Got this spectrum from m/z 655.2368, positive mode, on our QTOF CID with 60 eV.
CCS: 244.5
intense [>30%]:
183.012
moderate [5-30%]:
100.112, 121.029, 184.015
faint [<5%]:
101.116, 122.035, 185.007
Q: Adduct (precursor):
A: [2M+H]+
Q: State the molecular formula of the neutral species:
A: C15H21NO5S
Q: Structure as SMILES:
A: CC(C)(C)CN(CC(=O)O)C(=O)c1ccc(S(C)(=O)=O)cc1
